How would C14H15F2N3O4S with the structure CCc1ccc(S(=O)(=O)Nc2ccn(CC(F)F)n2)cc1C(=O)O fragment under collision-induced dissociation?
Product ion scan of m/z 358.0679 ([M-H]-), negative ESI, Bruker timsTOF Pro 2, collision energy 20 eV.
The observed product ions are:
[146.053:3]; [168.025:3]; [169.033:100]; [184.044:3]; [210.015:3]; [250.066:87]; [274.067:12]; [294.073:33]; [338.061:6]; [358.068:64]
